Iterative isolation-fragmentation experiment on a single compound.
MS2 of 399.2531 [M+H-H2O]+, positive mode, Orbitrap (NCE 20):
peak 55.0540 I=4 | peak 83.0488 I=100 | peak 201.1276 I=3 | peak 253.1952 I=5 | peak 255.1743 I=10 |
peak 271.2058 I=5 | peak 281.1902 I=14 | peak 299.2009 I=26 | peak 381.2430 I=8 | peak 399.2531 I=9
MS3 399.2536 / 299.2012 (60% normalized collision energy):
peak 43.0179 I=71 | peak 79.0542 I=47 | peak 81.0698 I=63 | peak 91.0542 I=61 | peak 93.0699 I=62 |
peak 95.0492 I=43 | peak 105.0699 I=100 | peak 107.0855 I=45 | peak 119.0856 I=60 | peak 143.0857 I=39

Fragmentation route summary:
C25H35O4+, minus C5H8O2 gives C20H27O2+
FORMULA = C25H36O5
NP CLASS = Terpenoids; Sesquiterpenoids
NAME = vibsanin B
SMILES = C1=C(CO)C(=O)C=CC(C)(O)C(OC(=O)C=C(C)C)C=CC(C)(CCC=C(C)C)C1
